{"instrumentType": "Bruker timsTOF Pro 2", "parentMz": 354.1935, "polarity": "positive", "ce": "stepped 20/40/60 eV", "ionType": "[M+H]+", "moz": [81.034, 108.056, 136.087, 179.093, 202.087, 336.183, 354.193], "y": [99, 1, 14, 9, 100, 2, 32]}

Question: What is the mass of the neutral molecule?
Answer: 353.1852
Question: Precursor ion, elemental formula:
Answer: C19H24N5O2+
Question: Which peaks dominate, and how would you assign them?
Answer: 202.087 C12H12NO2+; 179.093 C8H11N4O+; 136.087 C7H10N3+; 81.034 C5H5O+
Question: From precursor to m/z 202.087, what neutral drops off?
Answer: C7H12N4
Question: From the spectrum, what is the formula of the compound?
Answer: C19H23N5O2
Question: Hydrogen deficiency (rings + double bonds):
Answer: 11
Question: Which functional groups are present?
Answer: amide, furan
Question: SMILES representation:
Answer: n1nc2n(c1CCNC(=O)c1cc(C)n(Cc3ccco3)c1C)CCC2
